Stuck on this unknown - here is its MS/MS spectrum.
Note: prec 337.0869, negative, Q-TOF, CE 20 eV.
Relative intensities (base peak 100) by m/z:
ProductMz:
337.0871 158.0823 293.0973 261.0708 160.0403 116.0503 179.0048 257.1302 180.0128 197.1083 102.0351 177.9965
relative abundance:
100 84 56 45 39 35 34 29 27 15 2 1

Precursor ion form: [M-H]-. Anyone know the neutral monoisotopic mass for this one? 338.0936. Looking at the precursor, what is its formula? C15H17N2O5S-. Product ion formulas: 293.0973 C14H17N2O3S-, 261.0708 C13H13N2O2S-, 179.0048 C8H5NO2S-, 158.0823 C7H12NO3-, 116.0503 C8H6N-. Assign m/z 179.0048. C8H5NO2S-. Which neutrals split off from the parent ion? CO2 (carbon dioxide) to 293.0973. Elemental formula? C15H18N2O5S. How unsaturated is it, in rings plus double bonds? 8. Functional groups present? carboxylic acid, methoxy, nitrile, sulfonamide, benzene ring, pyrrolidine. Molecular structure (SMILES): COCC1(C(=O)O)CCCN1S(=O)(=O)Cc1cccc(C#N)c1.
